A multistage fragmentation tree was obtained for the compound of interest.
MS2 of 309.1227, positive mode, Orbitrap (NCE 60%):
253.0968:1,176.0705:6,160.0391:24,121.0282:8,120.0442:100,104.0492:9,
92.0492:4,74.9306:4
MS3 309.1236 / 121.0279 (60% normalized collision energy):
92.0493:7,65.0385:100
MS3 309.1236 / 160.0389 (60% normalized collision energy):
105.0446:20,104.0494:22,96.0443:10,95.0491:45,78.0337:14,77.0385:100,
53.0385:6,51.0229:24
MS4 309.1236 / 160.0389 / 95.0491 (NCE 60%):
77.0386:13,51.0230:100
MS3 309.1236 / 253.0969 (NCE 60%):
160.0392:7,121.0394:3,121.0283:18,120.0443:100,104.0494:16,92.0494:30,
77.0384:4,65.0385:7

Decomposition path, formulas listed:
C18H17N2O3+, minus C9H11NO gives C9H6NO2+
C18H17N2O3+, minus C3H4O gives C15H13N2O2+
1. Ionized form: [M+H]+
2. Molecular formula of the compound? C18H16N2O3
3. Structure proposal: CCC(=O)Nc1ccc(-c2nc3c(C)cccc3c(=O)o2)cc1
4. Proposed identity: N-[4-(8-methyl-4-oxo-4H-3,1-benzoxazin-2-yl)phenyl]propanamide
